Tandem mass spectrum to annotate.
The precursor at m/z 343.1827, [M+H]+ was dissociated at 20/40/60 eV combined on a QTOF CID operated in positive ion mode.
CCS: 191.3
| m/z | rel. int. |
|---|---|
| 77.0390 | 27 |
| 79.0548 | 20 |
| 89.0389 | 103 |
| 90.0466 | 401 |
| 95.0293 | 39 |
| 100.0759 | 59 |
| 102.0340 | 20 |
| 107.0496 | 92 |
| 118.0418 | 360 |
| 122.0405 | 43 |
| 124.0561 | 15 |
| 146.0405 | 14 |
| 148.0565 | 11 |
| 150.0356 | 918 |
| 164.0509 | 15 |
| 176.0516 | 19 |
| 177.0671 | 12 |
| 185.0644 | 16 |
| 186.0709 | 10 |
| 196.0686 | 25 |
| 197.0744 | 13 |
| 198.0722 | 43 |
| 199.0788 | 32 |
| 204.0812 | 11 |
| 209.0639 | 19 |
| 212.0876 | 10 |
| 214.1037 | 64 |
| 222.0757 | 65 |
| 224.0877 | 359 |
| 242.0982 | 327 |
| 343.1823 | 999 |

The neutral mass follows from [M+H]+ as 343.1827 - 1.0073 = 342.1754 Da.
Accurate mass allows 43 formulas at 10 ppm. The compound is C20H23FN2O2 (+3.1 ppm, 10 rings plus double bonds).
Consistent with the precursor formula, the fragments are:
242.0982 C15H13FNO+, loss of C5H11NO
224.0877 C15H11FN+, loss of C5H13NO2
150.0356 C8H5FNO+, loss of C12H19NO
118.0418 C8H6O+, loss of C12H18FN2O
90.0466 C7H6+, loss of C13H18FN2O2
It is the C20H23FN2O2 compound drawn as Cc1ccc(F)cc1NC(=O)c1ccc(CN2CCOC(C)C2)cc1.
